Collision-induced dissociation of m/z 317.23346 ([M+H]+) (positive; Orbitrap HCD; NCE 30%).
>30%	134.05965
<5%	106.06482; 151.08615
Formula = C18H28N4O
Fragments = 134.05965 C8H8NO+
Smiles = CCN1CCN(C2CCN(C(=O)CCc3ccccn3)C2)CC1
